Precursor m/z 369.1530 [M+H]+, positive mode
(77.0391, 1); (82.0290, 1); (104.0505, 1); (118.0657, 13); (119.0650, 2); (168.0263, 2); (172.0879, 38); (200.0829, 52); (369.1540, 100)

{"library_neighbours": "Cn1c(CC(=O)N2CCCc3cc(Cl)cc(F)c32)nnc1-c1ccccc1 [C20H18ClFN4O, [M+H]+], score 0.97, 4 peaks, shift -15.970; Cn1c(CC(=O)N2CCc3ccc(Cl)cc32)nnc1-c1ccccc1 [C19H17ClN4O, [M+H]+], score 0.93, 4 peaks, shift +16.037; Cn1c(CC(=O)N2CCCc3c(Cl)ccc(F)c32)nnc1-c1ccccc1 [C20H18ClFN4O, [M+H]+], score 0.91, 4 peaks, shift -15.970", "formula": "C20H18F2N4O", "fragments": "200.0829 C11H10N3O+", "groups": "amide, benzene ring, aryl fluoride", "smiles": "Cn1c(CC(=O)N2CCCc3cc(F)c(F)cc32)nnc1-c1ccccc1", "instrument": "Bruker timsTOF Pro 2", "collision_energy": "stepped 20/40/60 eV", "ccs": "190.3"}
